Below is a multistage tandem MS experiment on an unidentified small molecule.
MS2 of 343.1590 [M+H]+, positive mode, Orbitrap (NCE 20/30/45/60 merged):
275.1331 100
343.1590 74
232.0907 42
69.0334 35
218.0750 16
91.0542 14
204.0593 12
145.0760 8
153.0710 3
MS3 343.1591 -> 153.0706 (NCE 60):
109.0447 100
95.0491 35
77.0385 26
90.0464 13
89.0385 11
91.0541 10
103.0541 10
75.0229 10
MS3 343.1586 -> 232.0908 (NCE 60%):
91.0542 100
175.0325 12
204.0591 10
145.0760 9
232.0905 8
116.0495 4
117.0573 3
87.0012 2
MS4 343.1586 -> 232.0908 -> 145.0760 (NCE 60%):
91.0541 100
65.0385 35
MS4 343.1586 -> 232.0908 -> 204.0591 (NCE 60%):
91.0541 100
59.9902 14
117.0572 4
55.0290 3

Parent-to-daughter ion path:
C18H23N4OS+ -(C6H9NO)-> C12H14N3S+ -(C2H4)-> C10H10N3S+
1. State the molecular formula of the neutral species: C18H22N4OS
2. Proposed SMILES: n1nc(N2CCCN(C(=O)C3CC3)CC2)sc1Cc1ccccc1
